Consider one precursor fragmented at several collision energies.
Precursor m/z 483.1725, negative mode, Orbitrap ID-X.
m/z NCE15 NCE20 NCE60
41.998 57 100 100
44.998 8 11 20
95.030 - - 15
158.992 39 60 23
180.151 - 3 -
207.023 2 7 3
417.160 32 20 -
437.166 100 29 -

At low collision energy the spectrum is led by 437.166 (C20H26FN4O4S-); at high energy, 41.998 (CNO-) takes over.
Which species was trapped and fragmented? [M+HCOO]-. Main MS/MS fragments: 437.166 C20H26FN4O4S-, 417.160 C20H25N4O4S-, 158.992 C6H4FO2S-, 95.030 C6H4F-, 41.998 CNO-. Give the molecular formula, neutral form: C20H27FN4O4S. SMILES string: CC1CCCN(CCCNC(=O)c2nc(CCS(=O)(=O)c3ccc(F)cc3)no2)C1. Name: 3-[2-(4-FLUOROBENZENESULFONYL)ETHYL]-N-[3-(3-METHYLPIPERIDIN-1-YL)PROPYL]-1,2,4-OXADIAZOLE-5-CARBOXAMIDE.
